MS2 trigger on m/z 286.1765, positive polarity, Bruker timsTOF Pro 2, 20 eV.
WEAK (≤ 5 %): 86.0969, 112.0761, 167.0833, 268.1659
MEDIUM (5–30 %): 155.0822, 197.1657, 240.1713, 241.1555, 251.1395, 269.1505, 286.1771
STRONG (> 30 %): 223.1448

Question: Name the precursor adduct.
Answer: [M+H]+
Question: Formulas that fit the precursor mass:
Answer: C13H23N3O4 (+1.3 ppm), C16H22F3N (-4.2 ppm), C14H24FN3S (+6.1 ppm), C13H26ClF2NO (+7.5 ppm), C13H23F4NO (-8.3 ppm); 13 CHNOPSFCl formulas within 10 ppm
Question: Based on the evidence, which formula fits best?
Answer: C13H23N3O4
Question: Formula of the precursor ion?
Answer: C13H24N3O4+
Question: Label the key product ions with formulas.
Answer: 269.1505 C13H21N2O4+; 241.1555 C12H21N2O3+; 240.1713 C12H22N3O2+; 223.1448 C12H19N2O2+; 155.0822 C7H11N2O2+
Question: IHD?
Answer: 4
Question: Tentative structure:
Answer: C(=O)(NC(C(=O)O)C(C)CC)C1CCCN(C(N)=O)C1
Question: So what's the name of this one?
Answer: (2S,3S)-2-[(1-carbamoylpiperidin-3-yl)formamido]-3-methylpentanoic acid
